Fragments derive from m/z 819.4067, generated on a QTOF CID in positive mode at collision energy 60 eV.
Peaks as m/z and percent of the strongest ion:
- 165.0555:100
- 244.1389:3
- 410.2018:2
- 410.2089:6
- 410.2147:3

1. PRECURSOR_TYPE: [2M+H]+
2. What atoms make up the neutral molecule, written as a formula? C23H27N3O4
3. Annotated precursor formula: C46H55N6O8+
4. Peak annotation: 410.2089 C23H28N3O4+, 165.0555 C9H9O3+
5. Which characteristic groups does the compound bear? amide; lactam; methoxy; tertiary amine; benzene ring; piperazine
6. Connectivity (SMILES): COc1ccc(C(=O)N2CCN(C3CCc4ccccc4NC3=O)CC2)c(OC)c1
